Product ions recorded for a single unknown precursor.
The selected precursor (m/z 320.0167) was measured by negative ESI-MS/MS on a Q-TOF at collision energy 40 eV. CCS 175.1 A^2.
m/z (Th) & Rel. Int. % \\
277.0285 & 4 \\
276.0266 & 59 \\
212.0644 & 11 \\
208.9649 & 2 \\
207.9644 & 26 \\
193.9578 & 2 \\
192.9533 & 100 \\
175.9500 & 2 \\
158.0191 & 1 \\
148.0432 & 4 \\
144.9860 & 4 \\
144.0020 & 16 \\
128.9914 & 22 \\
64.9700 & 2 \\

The [M-H]- assignment implies a neutral mass of 320.0167 + 1.0073 = 321.0240 Da.
Of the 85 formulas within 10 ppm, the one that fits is C12H13ClFNO4S (+0.6 ppm, RDBE 6).
Fragment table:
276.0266 C11H12ClFNO2S-, loss of carbon dioxide (CO2)
207.9644 C6H4ClFNO2S-, loss of C6H8O2
192.9533 C6H3ClFO2S-, loss of C6H9NO2
148.0432 C5H10NO2S-, loss of C7H2ClFO2
128.9914 C6H3ClF-, loss of C6H9NO4S
Substructures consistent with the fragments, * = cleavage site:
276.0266 *C1CCCN(S(=O)(=O)c2cc(F)cc(Cl)c2)C1
207.9644 *N(*)S(=O)(=O)c1cc(F)cc(Cl)c1
192.9533 *S(=O)(=O)c1cc(F)cc(Cl)c1
148.0432 *C1CCCN(S(*)(=O)=O)C1
Compound: (3S)-1-(3-chloro-5-fluorobenzenesulfonyl)piperidine-3-carboxylic acid. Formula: C12H13ClFNO4S. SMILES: O=S(=O)(c1cc(F)cc(Cl)c1)N1CCCC(C(=O)O)C1.
